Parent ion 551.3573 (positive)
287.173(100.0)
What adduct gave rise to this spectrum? [2M+Na]+
Which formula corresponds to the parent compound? C15H24N2O2
Instrument: Bruker timsTOF Pro 2
CE: 20/40/60 eV combined
CCS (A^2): 236.1
